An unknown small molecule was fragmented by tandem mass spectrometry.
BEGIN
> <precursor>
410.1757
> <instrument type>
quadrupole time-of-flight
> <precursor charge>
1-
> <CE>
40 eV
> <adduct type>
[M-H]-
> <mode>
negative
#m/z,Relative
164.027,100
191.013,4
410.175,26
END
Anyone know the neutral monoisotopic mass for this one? 411.1826. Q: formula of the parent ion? C22H25ClN5O-. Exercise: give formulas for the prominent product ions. 164.027 C9H7ClN-. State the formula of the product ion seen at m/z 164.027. C9H7ClN-. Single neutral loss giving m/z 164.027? C13H18N4O. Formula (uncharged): C22H26ClN5O. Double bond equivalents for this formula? 12. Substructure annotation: amide, tertiary amine, benzene ring, pyridine, indole, piperazine, aryl chloride. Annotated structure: Cc1[nH]c2ccc(Cl)cc2c1C(=O)NC(C)CN1CCN(c2ccccn2)CC1. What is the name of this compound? 5-chloro-2-methyl-N-{1-[4-(pyridin-2-yl)piperazin-1-yl]propan-2-yl}-1H-indole-3-carboxamide.
